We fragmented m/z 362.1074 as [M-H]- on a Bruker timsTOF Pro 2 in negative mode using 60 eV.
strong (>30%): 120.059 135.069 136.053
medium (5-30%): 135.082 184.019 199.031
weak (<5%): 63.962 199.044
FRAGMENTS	135.082 C9H11O-; 135.069 C8H9NO-; 120.059 C8H8O-
FORMULA	C18H21NO5S
SMILES	COc1c(C)cc(S(=O)(=O)NC(Cc2ccccc2)C(=O)O)cc1C
NAME	(2R)-2-(4-methoxy-3,5-dimethylbenzenesulfonamido)-3-phenylpropanoic acid
